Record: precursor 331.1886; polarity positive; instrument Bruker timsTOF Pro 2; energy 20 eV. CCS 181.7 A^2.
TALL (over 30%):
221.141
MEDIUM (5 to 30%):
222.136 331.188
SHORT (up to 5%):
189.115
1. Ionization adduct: [M+H]+
2. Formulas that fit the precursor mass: C16H22N6O2 (+2.7 ppm), C20H26O4 (-5.4 ppm), C15H29F3O2S (-8.2 ppm); 37 CHNOPSFCl formulas within 10 ppm
3. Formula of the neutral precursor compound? C16H22N6O2
4. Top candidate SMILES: O(C)C1CC(c2nc(C3CC3)n[nH]2)N(Cc2noc(C3CC3)n2)C1
